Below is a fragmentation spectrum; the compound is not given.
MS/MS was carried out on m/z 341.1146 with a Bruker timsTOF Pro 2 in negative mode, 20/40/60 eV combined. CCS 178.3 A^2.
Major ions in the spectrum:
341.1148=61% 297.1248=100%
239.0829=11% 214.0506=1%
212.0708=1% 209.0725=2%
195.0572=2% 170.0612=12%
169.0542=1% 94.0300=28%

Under [M-H]-, neutral M equals 341.1146 + 1.0073 = 342.1219 Da.
Only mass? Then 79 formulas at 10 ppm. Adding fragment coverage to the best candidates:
C18H18N2O5 +0.9 ppm, 100%
C11H18N8O3S -1.1 ppm, 100%
C10H22N4O7S +2.8 ppm, 100%
C12H19N6O4P +3.9 ppm, 100%
C11H15FN8O4 +5.4 ppm, 100%
Result: C18H18N2O5 (+0.9 ppm, RDBE 11). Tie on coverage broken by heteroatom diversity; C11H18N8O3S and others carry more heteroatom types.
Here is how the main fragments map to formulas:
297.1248 C17H17N2O3-, loss of carbon dioxide (CO2)
239.0829 C14H11N2O2-, loss of C4H6O3
170.0612 C11H8NO-, loss of C7H9NO4
94.0300 C5H4NO-, loss of C13H13NO4
The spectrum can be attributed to 2-{4-[4-(pyridin-3-yloxy)benzoyl]morpholin-3-yl}acetic acid, C18H18N2O5, O=C(O)CC1COCCN1C(=O)c1ccc(Oc2cccnc2)cc1.
